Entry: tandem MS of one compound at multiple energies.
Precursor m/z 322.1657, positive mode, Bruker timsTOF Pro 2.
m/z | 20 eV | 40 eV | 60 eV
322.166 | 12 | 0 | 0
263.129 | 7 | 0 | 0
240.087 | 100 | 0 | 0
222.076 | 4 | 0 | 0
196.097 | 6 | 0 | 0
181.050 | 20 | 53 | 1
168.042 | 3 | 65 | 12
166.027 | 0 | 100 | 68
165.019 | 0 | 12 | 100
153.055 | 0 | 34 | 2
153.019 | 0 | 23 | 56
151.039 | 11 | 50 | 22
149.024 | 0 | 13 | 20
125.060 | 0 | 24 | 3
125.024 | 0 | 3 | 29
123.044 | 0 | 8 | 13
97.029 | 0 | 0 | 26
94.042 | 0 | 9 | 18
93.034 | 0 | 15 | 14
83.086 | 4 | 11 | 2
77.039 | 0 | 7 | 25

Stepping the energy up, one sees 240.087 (C11H14NO5+) lose its lead to 165.019 (C8H5O4+).
{"adduct": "[M+H]+", "fragments": "240.087 C11H14NO5+; 181.050 C9H9O4+; 165.019 C8H5O4+; 153.055 C8H9O3+; 151.039 C8H7O3+; 149.024 C8H5O3+; 125.060 C7H9O2+; 123.044 C7H7O2+", "formula": "C17H23NO5", "smiles": "CNC(=O)COc1ccc(C(=O)OC2CCCCC2)cc1OC"}
